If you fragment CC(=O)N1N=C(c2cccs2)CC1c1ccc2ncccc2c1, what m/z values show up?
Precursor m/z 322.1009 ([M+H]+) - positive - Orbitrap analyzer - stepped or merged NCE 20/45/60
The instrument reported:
129.0572 10 C9H7N+
143.0728 6 C10H9N+
155.0602 15 C10H7N2+
156.0806 16 C11H10N+
171.0916 14 C11H11N2+
213.1022 46 C13H13N2O+
280.0904 8 C16H14N3S+
322.1005 100 C18H16N3OS+
